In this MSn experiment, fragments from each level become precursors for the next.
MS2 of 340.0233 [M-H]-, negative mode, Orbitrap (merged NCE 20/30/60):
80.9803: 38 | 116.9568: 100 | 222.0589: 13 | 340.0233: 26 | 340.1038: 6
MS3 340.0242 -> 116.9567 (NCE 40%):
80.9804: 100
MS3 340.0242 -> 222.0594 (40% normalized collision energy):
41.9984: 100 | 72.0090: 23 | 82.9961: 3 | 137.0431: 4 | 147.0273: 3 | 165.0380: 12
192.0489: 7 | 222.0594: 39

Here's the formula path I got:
C15H15ClNO2S2- -(C11H13NO2S)-> C4H2ClS-
C15H15ClNO2S2- -(C4H3ClS)-> C11H12NO2S-
Formula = C15H16ClNO2S2
Smiles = O=C(NCC1(c2ccsc2)CCOCC1)c1ccc(Cl)s1
